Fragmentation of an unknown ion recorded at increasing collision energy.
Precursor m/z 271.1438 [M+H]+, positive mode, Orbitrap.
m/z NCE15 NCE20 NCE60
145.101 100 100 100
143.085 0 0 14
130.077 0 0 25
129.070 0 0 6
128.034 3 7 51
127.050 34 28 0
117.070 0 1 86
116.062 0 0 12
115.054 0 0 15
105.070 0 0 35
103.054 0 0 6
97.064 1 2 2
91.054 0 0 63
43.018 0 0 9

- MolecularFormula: C16H18N2O2
- Structural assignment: Cc1cc(C(=O)NC2(C)CCCc3ccccc32)no1
